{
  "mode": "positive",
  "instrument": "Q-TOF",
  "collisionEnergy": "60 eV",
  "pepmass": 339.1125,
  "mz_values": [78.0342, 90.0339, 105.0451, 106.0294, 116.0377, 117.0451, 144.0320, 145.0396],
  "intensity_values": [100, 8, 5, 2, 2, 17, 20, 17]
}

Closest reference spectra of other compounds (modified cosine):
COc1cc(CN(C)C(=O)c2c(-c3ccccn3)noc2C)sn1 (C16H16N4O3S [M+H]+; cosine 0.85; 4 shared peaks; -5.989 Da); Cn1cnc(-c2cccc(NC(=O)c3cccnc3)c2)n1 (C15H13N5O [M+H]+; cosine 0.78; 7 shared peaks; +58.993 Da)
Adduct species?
[M+H]+
What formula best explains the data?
C14H18N4O4S
Formula, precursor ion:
C14H19N4O4S+
Structural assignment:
CC1(CNC(=O)c2nc(S(N)(=O)=O)c3ccccn23)CCOC1
Proper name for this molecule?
N-[(3-methyloxolan-3-yl)methyl]-1-sulfamoylimidazo[1,5-a]pyridine-3-carboxamide
